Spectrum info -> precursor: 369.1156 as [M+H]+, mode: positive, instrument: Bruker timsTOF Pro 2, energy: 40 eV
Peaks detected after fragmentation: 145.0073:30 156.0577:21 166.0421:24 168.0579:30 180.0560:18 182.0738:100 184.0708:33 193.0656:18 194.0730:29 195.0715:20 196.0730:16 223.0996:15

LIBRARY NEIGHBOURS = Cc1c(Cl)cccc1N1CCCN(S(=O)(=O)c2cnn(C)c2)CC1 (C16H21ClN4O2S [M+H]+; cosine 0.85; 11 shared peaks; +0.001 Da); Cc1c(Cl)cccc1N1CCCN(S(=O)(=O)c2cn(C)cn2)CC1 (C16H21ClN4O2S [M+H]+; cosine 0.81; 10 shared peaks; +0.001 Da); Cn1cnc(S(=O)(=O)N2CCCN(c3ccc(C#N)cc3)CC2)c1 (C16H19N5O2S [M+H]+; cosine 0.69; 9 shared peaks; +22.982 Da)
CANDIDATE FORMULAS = C16H21ClN4O2S (+2.6 ppm), C11H19ClF2N8S (-7.3 ppm), C16H18F2N4O2S (-9.6 ppm); 130 CHNOPSFCl formulas within 10 ppm
FORMULA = C16H21ClN4O2S
SMILES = Cc1c(Cl)cccc1N1CCCN(S(=O)(=O)c2ccnn2C)CC1
